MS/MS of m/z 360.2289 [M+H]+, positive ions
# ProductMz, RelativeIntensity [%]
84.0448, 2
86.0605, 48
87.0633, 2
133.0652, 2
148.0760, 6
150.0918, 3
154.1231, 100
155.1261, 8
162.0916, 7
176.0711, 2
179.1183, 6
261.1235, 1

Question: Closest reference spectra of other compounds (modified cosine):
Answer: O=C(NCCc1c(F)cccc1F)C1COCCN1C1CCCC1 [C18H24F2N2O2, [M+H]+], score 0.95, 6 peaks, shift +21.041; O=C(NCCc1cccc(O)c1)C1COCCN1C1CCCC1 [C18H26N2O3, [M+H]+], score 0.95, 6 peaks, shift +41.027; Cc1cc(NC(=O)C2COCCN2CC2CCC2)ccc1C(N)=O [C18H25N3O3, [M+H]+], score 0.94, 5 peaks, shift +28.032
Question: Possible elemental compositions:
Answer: C20H29N3O3 (+2.0 ppm), C10H30FN9O2S (-3.1 ppm), C10H27F2N9O3 (+3.1 ppm), C18H26FN7 (-4.9 ppm), C20H29F4N (-5.5 ppm); 28 CHNOPSFCl formulas within 10 ppm
Question: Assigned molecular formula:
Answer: C20H29N3O3
Question: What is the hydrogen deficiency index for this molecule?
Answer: 8
Question: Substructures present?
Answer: amide; tertiary amine; benzene ring; morpholine
Question: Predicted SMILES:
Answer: CNC(=O)c1cccc(CCNC(=O)C2COCCN2C2CCCC2)c1
Question: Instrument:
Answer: Bruker timsTOF Pro 2
Question: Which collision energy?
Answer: 40 eV
Question: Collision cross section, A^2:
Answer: 181.5
